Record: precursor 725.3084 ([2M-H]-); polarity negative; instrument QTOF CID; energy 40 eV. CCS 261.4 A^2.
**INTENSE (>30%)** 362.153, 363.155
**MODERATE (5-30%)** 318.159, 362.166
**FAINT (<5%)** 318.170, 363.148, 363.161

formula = C21H21N3O3
fragments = 362.153 C21H20N3O3-; 318.159 C20H20N3O-
smiles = O=C(O)c1ccc(C(=O)N2CCC(Cc3nc4ccccc4[nH]3)CC2)cc1
